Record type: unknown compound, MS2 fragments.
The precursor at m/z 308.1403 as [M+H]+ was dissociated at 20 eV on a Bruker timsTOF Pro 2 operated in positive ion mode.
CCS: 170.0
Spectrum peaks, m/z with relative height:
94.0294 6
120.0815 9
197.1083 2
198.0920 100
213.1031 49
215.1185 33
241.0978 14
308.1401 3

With [M+H]+ as the ion type, we get M = 308.1403 - 1.0073 = 307.1330.
10 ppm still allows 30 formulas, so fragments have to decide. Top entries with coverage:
C10H19ClFN7O +2.1 ppm, 100%
C9H19FN7O2P +2.7 ppm, 100%
C18H17N3O2 +3.1 ppm, 100%
C8H15F2N9O2 +4.4 ppm, 100%
C13H18ClN7 +5.9 ppm, 94%
Equal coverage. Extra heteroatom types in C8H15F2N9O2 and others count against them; C18H17N3O2 stands (+3.1 ppm, RDBE 12).
Product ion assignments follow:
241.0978 C14H13N2O2+, loss of C4H5N
215.1185 C13H15N2O+, loss of C5H3NO
213.1031 C13H13N2O+, loss of C5H5NO
198.0920 C13H12NO+, loss of C5H6N2O
120.0815 C8H10N+, loss of C10H8N2O2
The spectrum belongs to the C18H17N3O2 compound O=C(NC(Cn1ccccc1=O)c1ccccc1)c1ccc[nH]1.
